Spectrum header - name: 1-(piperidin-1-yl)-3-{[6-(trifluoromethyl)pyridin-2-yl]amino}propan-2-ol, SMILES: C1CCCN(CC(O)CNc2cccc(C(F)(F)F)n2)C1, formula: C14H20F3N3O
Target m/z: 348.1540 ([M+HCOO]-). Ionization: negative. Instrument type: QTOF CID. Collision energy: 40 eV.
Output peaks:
128.031 Th, 9 C6H4F2N-
146.022 Th, 22 C6H3F3N-
146.029 Th, 6
146.033 Th, 5
155.041 Th, 28 C7H5F2N2-
155.046 Th, 9
161.034 Th, 28 C6H4F3N2-
175.049 Th, 100 C7H6F3N2-
203.045 Th, 17
258.118 Th, 4
284.134 Th, 22
302.152 Th, 7
